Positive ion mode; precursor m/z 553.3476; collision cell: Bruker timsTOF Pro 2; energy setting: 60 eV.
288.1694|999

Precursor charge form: [2M+Na]+. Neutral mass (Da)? 265.1790. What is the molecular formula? C14H23N3O2. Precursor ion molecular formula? C28H46N6NaO4+. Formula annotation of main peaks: 288.1694 C14H23N3NaO2+. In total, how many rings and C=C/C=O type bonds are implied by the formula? 5. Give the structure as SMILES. C1CCC1(OC)C(C)NC(=O)c1ccn(C(C)C)n1.
